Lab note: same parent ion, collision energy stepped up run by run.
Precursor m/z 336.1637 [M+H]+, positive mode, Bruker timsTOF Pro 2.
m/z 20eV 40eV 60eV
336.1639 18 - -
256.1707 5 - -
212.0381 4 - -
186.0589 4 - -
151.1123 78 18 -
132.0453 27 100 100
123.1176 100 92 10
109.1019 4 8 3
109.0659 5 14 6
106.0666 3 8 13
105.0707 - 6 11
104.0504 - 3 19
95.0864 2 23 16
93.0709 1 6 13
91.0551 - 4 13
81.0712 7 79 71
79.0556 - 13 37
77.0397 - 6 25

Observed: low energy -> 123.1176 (C9H15+) base peak; high energy -> 132.0453 (C8H6NO+) base peak.
Peak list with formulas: 151.1123 C10H15O+; 132.0453 C8H6NO+; 123.1176 C9H15+; 109.0659 C7H9O+; 106.0666 C7H8N+; 105.0707 C8H9+; 104.0504 C7H6N+; 95.0864 C7H11+
MolecularFormula: C18H25NO3S
Exam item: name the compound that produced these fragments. N-[2-(methanesulfonylmethyl)phenyl]-2,2-dimethyl-3-(2-methylprop-1-en-1-yl)cyclopropane-1-carboxamide
What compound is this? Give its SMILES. CC(C)=CC1C(C(=O)Nc2ccccc2CS(C)(=O)=O)C1(C)C
